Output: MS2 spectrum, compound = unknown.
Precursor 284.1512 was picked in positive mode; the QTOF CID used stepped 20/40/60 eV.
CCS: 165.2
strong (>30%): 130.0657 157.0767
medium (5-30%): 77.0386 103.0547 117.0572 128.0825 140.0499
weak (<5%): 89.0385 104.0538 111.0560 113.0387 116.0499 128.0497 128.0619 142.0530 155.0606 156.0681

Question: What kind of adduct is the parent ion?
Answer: [M+H]+
Question: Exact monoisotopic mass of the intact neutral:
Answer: 283.1433
Question: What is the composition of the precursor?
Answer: C15H18N5O+
Question: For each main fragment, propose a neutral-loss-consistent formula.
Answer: 157.0767 C10H9N2+, 140.0499 C10H6N+, 128.0825 C5H10N3O+, 77.0386 C6H5+
Question: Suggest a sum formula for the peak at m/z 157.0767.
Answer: C10H9N2+
Question: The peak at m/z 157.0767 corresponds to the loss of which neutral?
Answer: C5H9N3O
Question: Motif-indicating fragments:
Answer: 77.0386 = phenyl
Question: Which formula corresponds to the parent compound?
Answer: C15H17N5O
Question: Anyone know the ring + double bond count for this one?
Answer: 10
Question: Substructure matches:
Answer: aniline nitrogen; benzene ring; pyrazole
Question: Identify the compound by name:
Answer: N-[(3-phenyl-1H-pyrazol-4-yl)methyl]-5-(propan-2-yl)-1,3,4-oxadiazol-2-amine
Question: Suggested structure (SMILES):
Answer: CC(C)c1nnc(NCc2c[nH]nc2-c2ccccc2)o1
